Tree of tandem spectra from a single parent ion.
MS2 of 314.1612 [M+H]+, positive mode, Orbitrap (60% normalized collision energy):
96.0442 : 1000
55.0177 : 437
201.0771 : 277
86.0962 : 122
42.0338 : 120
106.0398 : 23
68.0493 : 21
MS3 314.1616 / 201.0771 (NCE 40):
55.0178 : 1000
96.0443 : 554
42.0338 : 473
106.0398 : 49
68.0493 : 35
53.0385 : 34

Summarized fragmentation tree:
C16H20N5O2+, minus C6H11NO gives C10H9N4O+
1. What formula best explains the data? C16H19N5O2
2. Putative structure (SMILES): Cc1nc(-c2ncccn2)[nH]c(=O)c1CC(=O)N1CCC(C)C1
